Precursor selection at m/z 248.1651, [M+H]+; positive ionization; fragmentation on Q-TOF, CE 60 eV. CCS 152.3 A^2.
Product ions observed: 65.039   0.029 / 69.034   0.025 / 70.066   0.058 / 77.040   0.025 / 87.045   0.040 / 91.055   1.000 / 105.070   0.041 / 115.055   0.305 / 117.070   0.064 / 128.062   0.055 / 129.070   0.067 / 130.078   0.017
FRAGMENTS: 129.070 C10H9+, 117.070 C9H9+, 115.055 C9H7+, 91.055 C7H7+, 70.066 C4H8N+
FORMULA: C15H21NO2
RDBE: 6
GROUPS: carboxylic acid, tertiary amine, benzene ring, pyrrolidine
SMILES: O=C(O)CCCN1CCCC1Cc1ccccc1
